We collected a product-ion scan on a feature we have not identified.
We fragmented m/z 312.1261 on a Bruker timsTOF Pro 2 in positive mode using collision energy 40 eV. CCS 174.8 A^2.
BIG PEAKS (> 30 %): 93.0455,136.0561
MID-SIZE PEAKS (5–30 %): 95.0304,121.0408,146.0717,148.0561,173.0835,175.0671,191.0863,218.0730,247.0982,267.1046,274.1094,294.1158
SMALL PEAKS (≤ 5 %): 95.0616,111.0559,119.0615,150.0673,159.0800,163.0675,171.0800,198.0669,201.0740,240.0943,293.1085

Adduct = [M+H]+
Precursor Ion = C16H15FN5O+
Formula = C16H14FN5O
Rdbe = 12
Smiles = Cc1cnc(C(=O)Nc2cnn(-c3ccccc3F)c2C)cn1
